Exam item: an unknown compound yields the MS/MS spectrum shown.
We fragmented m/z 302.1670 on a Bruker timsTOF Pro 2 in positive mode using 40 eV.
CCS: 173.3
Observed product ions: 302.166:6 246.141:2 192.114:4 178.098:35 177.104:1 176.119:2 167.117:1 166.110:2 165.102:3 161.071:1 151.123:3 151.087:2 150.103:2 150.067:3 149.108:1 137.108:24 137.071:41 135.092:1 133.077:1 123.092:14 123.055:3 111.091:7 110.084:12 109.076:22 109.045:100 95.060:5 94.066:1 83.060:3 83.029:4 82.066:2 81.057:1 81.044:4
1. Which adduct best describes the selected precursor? [M+H]+
2. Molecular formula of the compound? C17H20FN3O
3. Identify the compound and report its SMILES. CCc1cc(C(=O)N(Cc2cccc(F)c2)C2CC2)n(C)n1
